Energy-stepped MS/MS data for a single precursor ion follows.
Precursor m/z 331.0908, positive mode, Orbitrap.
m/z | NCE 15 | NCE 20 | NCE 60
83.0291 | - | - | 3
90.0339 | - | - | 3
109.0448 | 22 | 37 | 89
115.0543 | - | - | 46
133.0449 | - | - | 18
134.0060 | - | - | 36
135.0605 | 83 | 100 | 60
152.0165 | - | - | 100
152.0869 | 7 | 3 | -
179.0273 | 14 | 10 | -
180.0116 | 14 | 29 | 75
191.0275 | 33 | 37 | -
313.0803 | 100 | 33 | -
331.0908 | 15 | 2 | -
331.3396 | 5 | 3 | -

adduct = [M+H]+
formula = C17H15FN2O2S
smiles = O=C(NCC(CO)c1ccc(F)cc1)c1nsc2ccccc12
